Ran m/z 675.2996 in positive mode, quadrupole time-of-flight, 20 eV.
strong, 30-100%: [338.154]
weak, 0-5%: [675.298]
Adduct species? [2M+H]+
Elemental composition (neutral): C16H23N3O3S
